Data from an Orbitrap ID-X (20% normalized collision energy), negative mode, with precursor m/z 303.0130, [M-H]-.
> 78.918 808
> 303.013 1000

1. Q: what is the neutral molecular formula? C14H13BrN2O
2. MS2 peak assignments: 78.918 Br-
3. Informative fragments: 78.918 = bromide
4. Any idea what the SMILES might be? Cc1ccc(C(=O)NCc2cccnc2)cc1Br
5. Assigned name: 3-bromo-4-methyl-N-(3-pyridinylmethyl)benzamide
